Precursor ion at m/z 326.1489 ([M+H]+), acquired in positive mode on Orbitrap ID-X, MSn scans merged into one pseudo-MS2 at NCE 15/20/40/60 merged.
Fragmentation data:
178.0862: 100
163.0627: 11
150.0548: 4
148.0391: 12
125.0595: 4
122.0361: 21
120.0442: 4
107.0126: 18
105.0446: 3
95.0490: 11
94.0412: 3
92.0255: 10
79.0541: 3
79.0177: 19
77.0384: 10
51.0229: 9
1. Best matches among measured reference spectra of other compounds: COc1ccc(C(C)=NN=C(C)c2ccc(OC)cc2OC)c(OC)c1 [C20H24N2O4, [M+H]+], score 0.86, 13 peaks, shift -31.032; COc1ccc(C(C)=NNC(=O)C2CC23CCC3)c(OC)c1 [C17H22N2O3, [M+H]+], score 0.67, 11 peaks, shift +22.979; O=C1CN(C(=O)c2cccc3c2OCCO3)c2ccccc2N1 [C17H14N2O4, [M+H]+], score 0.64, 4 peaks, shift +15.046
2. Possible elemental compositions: C18H19N3O3 (-3.1 ppm), C10H21ClFN7O2 (-4.0 ppm), C11H24N3O6P (+4.2 ppm); 19 CHNOPSFCl formulas within 5 ppm
3. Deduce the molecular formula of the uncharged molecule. C18H19N3O3
4. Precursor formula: C18H20N3O3+
5. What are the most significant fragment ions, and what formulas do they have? 178.0862 C10H12NO2+, 163.0627 C9H9NO2+, 122.0361 C7H6O2+
6. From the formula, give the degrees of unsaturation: 11
7. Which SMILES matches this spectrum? N(=C(C)c1ccc(OC)cc1OC)n1c(C)cc(C)c(C#N)c1=O
